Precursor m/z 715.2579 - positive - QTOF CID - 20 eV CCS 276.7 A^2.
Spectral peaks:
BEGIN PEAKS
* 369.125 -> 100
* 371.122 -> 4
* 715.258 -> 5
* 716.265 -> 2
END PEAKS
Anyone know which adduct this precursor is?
[2M+Na]+
Best-fit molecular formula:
C18H22N2O3S
Ion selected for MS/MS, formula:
C36H44N4NaO6S2+
How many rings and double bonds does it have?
9
